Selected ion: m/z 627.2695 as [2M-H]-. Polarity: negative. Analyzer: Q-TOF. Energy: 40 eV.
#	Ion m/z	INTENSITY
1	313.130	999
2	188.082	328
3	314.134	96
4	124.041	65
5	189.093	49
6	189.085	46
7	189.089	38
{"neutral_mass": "314.1379", "formula": "C16H18N4O3", "smiles": "Cc1nc2c(c(C)c1CNC(=O)Cc1ccco1)c(=O)[nH]n2C"}
